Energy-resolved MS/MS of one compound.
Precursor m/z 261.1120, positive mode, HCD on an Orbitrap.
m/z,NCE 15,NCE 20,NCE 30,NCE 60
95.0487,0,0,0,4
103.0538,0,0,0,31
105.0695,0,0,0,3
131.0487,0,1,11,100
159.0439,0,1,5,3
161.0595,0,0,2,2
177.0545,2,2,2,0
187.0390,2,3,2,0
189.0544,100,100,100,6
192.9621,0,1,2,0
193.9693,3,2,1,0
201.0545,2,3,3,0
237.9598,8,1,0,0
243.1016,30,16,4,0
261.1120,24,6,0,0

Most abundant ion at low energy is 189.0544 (C11H9O3+); at high energy it is 131.0487 (C9H7O+).
{"adduct": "[M+H]+", "fragments": "243.1016 C15H15O3+; 189.0544 C11H9O3+; 131.0487 C9H7O+; 103.0538 C8H7+", "formula": "C15H16O4", "class": "Phenylpropanoids and polyketides > Coumarins and derivatives", "smiles": "COc1ccc2ccc(=O)oc2c1CC(=O)C(C)C", "name": "Isomeranzin", "reported_from": "Murraya paniculata, Triphasia trifolia and 3 more"}
